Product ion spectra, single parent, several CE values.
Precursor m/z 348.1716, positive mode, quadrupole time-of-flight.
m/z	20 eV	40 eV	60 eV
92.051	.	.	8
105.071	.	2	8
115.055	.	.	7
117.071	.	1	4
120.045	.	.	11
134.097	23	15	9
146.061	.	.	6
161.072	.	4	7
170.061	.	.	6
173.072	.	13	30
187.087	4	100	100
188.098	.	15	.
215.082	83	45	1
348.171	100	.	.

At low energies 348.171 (C21H22N3O2+) dominates the spectrum; 187.087 (C11H11N2O+) does so at high energies.
Question: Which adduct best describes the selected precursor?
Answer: [M+H]+
Question: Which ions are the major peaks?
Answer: 215.082 C12H11N2O2+; 187.087 C11H11N2O+; 173.072 C10H9N2O+; 134.097 C9H12N+
Question: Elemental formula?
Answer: C21H21N3O2
Question: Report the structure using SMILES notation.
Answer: O=C(CCCc1nc2ccccc2c(=O)[nH]1)N1CCc2ccccc2C1
Question: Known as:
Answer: 2-[4-oxo-4-(1,2,3,4-tetrahydroisoquinolin-2-yl)butyl]-3,4-dihydroquinazolin-4-one
